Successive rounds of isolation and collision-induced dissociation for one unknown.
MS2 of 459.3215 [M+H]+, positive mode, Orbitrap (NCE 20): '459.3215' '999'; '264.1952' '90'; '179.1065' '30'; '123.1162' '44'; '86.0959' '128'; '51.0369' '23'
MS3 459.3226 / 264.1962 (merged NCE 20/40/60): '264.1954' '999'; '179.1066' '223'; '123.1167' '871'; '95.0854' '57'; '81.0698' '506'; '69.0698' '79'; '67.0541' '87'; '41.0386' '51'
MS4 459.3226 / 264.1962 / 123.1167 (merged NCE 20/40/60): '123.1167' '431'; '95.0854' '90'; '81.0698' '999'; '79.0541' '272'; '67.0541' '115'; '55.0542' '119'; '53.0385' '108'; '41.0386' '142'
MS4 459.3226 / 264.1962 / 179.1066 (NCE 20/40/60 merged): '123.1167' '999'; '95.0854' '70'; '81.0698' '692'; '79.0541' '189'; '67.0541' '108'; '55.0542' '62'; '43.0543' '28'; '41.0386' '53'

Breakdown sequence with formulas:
C27H43N2O4+, minus C11H17NO2 gives C16H26NO2+, minus C7H11NO2 gives C9H15+
C27H43N2O4+, minus C11H17NO2 gives C16H26NO2+, minus C5H11N gives C11H15O2+
formula	C27H42N2O4
class	Prenol lipids / Monoterpenoids
smiles	CC12CCC(C(=O)NCCCCCNC(=O)C34CCC(C)(C(=O)C3)C4(C)C)(CC1=O)C2(C)C
